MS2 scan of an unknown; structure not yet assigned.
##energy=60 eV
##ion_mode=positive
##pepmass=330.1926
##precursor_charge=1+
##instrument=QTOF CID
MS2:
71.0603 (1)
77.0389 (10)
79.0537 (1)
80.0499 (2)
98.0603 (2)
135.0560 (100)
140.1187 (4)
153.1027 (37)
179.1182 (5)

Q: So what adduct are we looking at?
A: [M+H]+
Q: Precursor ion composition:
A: C17H24N5O2+
Q: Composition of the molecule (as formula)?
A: C17H23N5O2
Q: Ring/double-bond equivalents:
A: 9
Q: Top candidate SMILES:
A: CCc1nnc(C2CCCN(C(=O)c3n[nH]c4c3CCC4)C2C)o1
Q: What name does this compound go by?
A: (2S,3S)-1-{1H,4H,5H,6H-cyclopenta[c]pyrazole-3-carbonyl}-3-(5-ethyl-1,3,4-oxadiazol-2-yl)-2-methylpiperidine
